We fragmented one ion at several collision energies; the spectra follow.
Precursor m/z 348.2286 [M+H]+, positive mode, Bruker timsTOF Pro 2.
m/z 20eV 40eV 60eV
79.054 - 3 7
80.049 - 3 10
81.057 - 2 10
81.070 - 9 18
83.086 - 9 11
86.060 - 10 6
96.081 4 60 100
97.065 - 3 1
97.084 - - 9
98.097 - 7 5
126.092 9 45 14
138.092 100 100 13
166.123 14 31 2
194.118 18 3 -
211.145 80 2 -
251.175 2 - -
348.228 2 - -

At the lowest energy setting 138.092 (C8H12NO+) is the base peak; at the highest, 96.081 (C6H10N+) is.
fragments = 211.145 C11H19N2O2+, 194.118 C11H16NO2+, 166.123 C10H16NO+, 138.092 C8H12NO+, 126.092 C7H12NO+, 96.081 C6H10N+, 86.060 C4H8NO+, 83.086 C6H11+
formula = C19H29N3O3
smiles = c1(C(C)(C)NC(=O)C2CCC(NC(=O)C3CC3)CC2)c(C)noc1C
